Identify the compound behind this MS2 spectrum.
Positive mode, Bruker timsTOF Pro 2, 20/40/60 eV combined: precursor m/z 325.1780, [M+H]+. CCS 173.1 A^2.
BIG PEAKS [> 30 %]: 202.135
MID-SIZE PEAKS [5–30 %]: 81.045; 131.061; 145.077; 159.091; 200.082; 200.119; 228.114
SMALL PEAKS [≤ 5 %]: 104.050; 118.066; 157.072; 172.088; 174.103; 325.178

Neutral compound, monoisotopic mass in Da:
324.1699
Note: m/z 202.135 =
C12H16N3+
Identify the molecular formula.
C17H20N6O
Anyone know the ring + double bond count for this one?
11
What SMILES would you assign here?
[nH]1ccc(CNC(=O)N2CCCN(c3ccccc3C#N)CC2)n1
